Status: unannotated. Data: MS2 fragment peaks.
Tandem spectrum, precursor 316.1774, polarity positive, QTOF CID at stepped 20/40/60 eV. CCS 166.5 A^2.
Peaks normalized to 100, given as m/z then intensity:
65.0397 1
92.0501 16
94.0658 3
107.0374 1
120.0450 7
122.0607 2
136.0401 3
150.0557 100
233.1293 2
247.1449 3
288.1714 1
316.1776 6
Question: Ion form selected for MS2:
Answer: [M+H]+
Question: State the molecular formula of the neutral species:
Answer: C16H21N5O2
Question: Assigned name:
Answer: 2-methoxy-6-methyl-3-{3-[(1H-1,2,3-triazol-1-yl)methyl]piperidine-1-carbonyl}pyridine
Question: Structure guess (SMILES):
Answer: COc1nc(C)ccc1C(=O)N1CCCC(Cn2ccnn2)C1
